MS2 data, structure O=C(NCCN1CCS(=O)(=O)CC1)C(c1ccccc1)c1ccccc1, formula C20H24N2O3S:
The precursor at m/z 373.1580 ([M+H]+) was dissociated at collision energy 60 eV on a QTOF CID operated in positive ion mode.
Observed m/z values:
1) 132.082 <6>
2) 152.063 <45>
3) 162.059 <4>
4) 165.071 <42>
5) 167.086 <100>
CCS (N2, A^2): 192.3
